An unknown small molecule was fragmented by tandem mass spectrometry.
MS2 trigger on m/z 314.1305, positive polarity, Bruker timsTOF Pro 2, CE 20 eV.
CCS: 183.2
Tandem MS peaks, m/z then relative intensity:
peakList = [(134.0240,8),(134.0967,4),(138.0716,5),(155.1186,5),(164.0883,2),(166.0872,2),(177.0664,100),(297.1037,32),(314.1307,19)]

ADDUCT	[M+H]+
FORMULA	C17H16FN3O2
GROUPS	amide, secondary amine, nitrile, benzene ring, piperazine, furan, aryl fluoride
SMILES	Cc1oc(C#N)cc1C(=O)N1CCNC(c2cccc(F)c2)C1
